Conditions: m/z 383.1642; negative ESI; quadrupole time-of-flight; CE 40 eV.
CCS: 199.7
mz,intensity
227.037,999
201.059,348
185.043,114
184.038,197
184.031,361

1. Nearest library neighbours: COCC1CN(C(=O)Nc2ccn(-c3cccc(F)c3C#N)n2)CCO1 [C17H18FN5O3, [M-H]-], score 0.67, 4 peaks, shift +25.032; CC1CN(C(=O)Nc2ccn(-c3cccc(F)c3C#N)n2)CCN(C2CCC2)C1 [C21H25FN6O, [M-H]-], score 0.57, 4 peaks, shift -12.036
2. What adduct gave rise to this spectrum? [M-H]-
3. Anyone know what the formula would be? C19H21FN6O2
4. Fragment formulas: 227.037 C11H4FN4O-; 201.059 C10H6FN4-; 184.031 C10H3FN3-
5. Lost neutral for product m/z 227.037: C8H16N2O
6. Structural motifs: tertiary amine; nitrile; urea; benzene ring; piperidine; morpholine; pyrazole
7. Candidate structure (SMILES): CN(C(=O)Nc1ccn(-c2cccc(F)c2C#N)n1)C1CCN2CCOC1C2
